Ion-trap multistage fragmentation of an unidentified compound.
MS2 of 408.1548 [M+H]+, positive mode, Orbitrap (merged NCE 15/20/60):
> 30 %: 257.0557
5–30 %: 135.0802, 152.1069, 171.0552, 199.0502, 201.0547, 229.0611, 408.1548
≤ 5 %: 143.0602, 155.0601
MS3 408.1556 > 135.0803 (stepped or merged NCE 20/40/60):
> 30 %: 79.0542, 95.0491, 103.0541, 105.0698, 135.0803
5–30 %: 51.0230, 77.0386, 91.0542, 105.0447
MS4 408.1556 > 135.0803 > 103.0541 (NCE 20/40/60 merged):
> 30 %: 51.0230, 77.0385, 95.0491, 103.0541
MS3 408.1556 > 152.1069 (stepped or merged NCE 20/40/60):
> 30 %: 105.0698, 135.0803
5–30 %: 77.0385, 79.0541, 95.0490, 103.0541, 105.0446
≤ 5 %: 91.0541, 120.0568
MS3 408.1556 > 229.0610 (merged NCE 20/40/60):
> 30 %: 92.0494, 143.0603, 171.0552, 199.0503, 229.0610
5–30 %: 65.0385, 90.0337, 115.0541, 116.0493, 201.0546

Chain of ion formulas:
C22H22N3O5+ -(C13H11N3O4)-> C9H11O+ -(CH4O)-> C8H7+
C22H22N3O5+ -(C13H8N2O4)-> C9H14NO+
C22H22N3O5+ -(C10H13NO2)-> C12H9N2O3+
Formula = C22H21N3O5
Smiles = O1COc2ccc(-c3ccc(=O)n(CC(=O)NCCc4ccccc4OC)n3)cc21
